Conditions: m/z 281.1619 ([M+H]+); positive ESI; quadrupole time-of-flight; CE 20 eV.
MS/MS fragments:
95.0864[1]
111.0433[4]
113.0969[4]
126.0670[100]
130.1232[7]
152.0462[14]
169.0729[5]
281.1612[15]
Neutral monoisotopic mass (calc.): 280.1535. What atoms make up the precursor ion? C13H21N4O3+. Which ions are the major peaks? 152.0462 C6H6N3O2+, 130.1232 C7H16NO+, 126.0670 C5H8N3O+. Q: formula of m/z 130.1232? C7H16NO+. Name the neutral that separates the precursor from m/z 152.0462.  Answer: C7H15NO. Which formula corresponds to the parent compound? C13H20N4O3. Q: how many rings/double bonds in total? 6. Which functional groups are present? methoxy; urea; pyrimidine. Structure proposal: COc1cncnc1NC(=O)NC(C)C1CCOCC1.
